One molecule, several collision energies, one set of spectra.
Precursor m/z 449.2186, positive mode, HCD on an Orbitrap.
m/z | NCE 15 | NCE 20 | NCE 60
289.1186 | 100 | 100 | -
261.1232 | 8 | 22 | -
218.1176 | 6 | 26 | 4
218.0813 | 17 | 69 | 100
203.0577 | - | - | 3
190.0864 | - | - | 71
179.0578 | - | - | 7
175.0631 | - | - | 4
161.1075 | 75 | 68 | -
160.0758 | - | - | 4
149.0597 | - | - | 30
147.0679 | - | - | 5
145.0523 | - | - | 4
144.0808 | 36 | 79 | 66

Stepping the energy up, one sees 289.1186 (C15H17N2O4+) lose its lead to 218.0813 (C12H12NO3+).
ADDUCT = [M+H]+
FRAGMENTS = 289.1186 C15H17N2O4+, 261.1232 C14H17N2O3+, 218.0813 C12H12NO3+, 190.0864 C11H12NO2+, 161.1075 C10H13N2+, 144.0808 C10H10N+
FORMULA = C25H28N4O4
CLASS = Organic acids and derivatives / Carboxylic acids and derivatives
SMILES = COc1ccc(OC)c2c1cc(C(=O)NC(C)C(=O)NCCc1c[nH]c3ccccc13)n2C
